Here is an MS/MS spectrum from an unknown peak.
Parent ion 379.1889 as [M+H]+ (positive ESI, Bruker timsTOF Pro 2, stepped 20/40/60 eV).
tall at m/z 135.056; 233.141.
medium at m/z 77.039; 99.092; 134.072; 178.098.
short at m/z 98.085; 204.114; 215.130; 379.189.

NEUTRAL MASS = 378.1804
PRECURSOR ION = C20H23N6O2+
FRAGMENTS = 233.141 C12H17N4O+; 178.098 C9H12N3O+; 135.056 C7H7N2O+; 99.092 C5H11N2+; 77.039 C6H5+
DIAGNOSTIC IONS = 77.039 = phenyl
FORMULA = C20H22N6O2
RDBE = 13
GROUPS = amide; tertiary amine; benzene ring; piperazine; pyrazole
SMILES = n1[nH]c(C2CC2)cc1C(=O)N1CCN(Cc2nc(-c3ccccc3)no2)CC1
